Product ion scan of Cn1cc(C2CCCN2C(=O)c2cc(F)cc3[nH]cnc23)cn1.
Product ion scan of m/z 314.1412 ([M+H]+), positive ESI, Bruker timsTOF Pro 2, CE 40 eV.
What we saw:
77.0389(2) [C6H5+]
93.0575(2)
94.0657(8) [C6H8N+]
95.0609(7) [C5H7N2+]
108.0813(4) [C7H10N+]
120.0684(3)
133.0768(5)
135.0359(19) [C7H4FN2+]
135.0924(28)
163.0309(100) [C8H4FN2O+]
Ion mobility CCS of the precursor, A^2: 170.3
